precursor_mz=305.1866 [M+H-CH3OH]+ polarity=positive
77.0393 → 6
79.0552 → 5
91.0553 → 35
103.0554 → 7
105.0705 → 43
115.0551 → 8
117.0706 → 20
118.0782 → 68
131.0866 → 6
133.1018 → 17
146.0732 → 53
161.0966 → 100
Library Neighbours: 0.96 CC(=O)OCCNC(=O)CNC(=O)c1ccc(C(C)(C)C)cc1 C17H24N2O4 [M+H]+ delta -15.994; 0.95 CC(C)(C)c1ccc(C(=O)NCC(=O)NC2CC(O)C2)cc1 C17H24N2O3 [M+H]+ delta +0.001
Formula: C18H28N2O4
Diagnostic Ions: 77.0393 = phenyl
Smiles: COC(OC)C(C)NC(=O)CNC(=O)c1ccc(C(C)(C)C)cc1
Instrument: Bruker timsTOF Pro 2
Collision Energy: 60 eV
Ccs: 182.8
